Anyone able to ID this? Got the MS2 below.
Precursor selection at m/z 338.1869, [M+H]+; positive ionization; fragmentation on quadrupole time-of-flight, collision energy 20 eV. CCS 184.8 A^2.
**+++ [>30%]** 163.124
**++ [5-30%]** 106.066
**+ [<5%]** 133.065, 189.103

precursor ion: C20H24N3O2+
fragments: 163.124 C10H15N2+; 106.066 C7H8N+
formula: C20H23N3O2
rdbe: 11
groups: phenol, urea, benzene ring, pyridine
smiles: CC(c1ccccn1)N(C(=O)NC1CCc2c(O)cccc21)C1CC1
name: 1-cyclopropyl-3-(4-hydroxy-2,3-dihydro-1H-inden-1-yl)-1-[1-(pyridin-2-yl)ethyl]urea
